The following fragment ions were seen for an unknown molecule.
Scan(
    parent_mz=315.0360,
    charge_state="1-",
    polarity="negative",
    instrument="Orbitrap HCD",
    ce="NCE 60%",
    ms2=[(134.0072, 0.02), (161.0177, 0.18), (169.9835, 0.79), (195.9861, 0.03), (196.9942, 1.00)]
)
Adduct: [M-H]-
Neutral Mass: 316.0437
Formula: C16H13ClN2OS
Rdbe: 11
Groups: amide, benzene ring, thiazole, aryl chloride
Smiles: Cc1cc2sc(NC(=O)Cc3ccccc3)nc2cc1Cl
